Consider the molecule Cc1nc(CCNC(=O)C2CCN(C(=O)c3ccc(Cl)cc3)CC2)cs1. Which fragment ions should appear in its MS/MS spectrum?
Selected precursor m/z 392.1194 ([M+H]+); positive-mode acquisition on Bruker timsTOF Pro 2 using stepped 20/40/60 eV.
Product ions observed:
85.0110|5%  110.9999|29%(C6H4Cl+)  114.0376|7%(C5H8NS+)  126.0376|34%(C6H8NS+)  138.9953|100%(C7H4ClO+)  143.0642|7%(C6H11N2S+)  222.0682|9%(C12H13ClNO+)  392.1201|83%(C19H23ClN3O2S+)
CCS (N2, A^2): 185.3
